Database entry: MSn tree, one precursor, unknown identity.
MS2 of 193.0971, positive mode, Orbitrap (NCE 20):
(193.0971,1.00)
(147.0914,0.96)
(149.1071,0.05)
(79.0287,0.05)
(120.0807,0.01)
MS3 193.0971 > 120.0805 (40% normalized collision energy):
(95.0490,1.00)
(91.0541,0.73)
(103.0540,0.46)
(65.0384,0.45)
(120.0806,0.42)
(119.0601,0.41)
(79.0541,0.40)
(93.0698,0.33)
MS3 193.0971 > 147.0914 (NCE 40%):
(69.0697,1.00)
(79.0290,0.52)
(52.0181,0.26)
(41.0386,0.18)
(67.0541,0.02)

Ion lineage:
C10H13N2O2+ -(CH2O2)-> C9H11N2+
Selected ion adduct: [M+H]+. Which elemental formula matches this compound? C10H12N2O2. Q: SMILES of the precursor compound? O=C(O)c1ccnc(C2CCCC2)n1. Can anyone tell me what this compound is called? 2-cyclopentylpyrimidine-4-carboxylic acid.
